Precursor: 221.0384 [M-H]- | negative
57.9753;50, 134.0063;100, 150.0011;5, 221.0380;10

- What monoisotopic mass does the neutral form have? 222.0463
- Formula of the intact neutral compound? C10H10N2O2S
- Assigned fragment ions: 134.0063 C7H4NS-
- Best-matching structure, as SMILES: CN(CC(=O)O)c1nc2ccccc2s1
- Instrument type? Orbitrap ID-X
- Which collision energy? stepped or merged NCE 15/20/60
